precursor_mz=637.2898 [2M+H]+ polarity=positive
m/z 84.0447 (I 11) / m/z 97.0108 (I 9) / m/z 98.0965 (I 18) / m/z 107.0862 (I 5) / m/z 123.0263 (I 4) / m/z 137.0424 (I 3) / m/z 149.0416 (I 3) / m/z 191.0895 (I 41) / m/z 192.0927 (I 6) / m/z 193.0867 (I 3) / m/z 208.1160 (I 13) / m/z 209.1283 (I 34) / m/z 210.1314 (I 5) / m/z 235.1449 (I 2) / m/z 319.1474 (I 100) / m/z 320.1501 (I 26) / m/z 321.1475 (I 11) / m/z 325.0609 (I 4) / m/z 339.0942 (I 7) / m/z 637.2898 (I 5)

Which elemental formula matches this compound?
C17H22N2O2S
Main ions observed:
319.1474 C17H23N2O2S+; 209.1283 C11H17N2O2+; 208.1160 C12H18NS+; 191.0895 C12H15S+; 98.0965 C6H12N+
Report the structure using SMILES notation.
O=C1CCC(C(=O)N2CCCCCC2C=Cc2cccs2)N1
Any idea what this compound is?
(5R)-5-{2-[2-(thiophen-2-yl)ethenyl]azepane-1-carbonyl}pyrrolidin-2-one
Instrument:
Bruker timsTOF Pro 2
Which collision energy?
stepped 20/40/60 eV
Collision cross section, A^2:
243.1
